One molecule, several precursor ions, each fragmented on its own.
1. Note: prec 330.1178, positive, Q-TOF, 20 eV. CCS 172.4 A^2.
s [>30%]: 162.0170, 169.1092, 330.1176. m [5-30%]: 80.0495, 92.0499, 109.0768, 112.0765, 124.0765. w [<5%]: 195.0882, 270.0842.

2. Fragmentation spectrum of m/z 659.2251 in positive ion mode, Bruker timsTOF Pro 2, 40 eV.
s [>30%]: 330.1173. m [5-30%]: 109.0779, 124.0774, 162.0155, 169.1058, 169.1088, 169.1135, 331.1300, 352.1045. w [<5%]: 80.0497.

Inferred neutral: 329.1105 from 330.1178 as [M+H]+, 329.1089 from 659.2251 as [2M+H]+
Question: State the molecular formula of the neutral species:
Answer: C13H14F3N5O2
Question: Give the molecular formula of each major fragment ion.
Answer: from the [M+H]+ precursor, 195.0882 C8H11N4O2+, 162.0170 C6H3F3NO+, 112.0765 C6H10NO+, 80.0495 C5H6N+
Question: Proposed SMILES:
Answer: COC1CN(C(=O)c2c[nH]c(C(F)(F)F)c2)CC1c1c[nH]nn1
